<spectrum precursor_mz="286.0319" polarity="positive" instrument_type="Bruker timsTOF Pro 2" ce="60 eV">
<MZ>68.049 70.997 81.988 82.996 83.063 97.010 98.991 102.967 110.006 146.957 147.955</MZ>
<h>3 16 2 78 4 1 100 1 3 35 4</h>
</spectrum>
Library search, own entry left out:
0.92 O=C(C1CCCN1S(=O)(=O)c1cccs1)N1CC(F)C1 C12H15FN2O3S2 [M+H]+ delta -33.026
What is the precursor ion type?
[M+H]+
Proposed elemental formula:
C10H11N3O3S2
SMILES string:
O=S(=O)(NCc1nc(C2CC2)no1)c1cccs1
